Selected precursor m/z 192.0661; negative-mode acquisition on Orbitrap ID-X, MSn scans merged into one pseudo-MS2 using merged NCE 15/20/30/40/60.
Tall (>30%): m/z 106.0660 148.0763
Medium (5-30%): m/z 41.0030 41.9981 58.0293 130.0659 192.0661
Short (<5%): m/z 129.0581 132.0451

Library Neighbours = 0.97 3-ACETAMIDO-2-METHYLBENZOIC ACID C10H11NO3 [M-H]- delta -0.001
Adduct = [M-H]-
Neutral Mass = 193.0739
Formula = C10H11NO3
Fragments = 148.0763 C9H10NO-; 106.0660 C7H8N-; 58.0293 C2H4NO-
Diagnostic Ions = 41.9981 = cyanate
Name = 3-acetamido-4-methylbenzoic acid
Smiles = CC(=O)Nc1cc(C(=O)O)ccc1C
